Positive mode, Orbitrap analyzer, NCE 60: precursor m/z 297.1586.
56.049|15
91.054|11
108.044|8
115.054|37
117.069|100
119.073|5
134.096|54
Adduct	[M+H-H2O]+
Candidate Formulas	C11H19FN8O2 (+1.2 ppm), C18H25ClF2 (+1.9 ppm), C11H27FN4OS2 (+2.7 ppm), C18H22N2O3 (-3.7 ppm), C16H21F3N2O (+4.1 ppm); 18 CHNOPSFCl formulas within 5 ppm
Formula	C18H22N2O3
Fragments	134.096 C9H12N+, 117.069 C9H9+, 115.054 C9H7+
Smiles	CCOc1ccc(NC(=O)NCC(C)(O)c2ccccc2)cc1
